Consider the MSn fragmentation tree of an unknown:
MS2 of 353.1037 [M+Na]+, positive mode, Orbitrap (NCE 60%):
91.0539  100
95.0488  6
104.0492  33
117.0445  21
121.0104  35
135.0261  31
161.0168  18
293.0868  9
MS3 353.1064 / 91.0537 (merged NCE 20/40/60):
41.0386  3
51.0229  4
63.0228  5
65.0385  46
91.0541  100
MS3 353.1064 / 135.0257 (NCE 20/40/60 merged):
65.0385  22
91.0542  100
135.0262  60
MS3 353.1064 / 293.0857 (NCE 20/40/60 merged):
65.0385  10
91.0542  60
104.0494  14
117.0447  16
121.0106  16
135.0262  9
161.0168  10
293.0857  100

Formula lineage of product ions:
C16H18N4NaO2S+, minus H5NaO2 gives C16H13N4S+
1. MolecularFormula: C16H18N4O2S
2. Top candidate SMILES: O=C(Cc1c(C)noc1C)NCC(c1cccs1)n1cccn1
